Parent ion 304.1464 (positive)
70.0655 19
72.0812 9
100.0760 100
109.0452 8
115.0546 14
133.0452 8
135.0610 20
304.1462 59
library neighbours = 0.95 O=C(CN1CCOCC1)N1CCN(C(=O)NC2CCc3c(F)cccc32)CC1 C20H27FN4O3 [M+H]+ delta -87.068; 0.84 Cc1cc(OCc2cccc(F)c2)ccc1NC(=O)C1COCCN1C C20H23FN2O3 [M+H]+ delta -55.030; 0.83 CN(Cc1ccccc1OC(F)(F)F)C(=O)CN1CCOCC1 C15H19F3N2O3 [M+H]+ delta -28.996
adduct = [M+H]+
formula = C16H18FN3O2
rdbe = 9
groups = tertiary amine, benzene ring, morpholine, aryl fluoride
smiles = c1cccc(F)c1C1(c2nc(C3CN(C)CCO3)no2)CC1
instrument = Bruker timsTOF Pro 2
collision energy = stepped 20/40/60 eV
ccs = 179.2
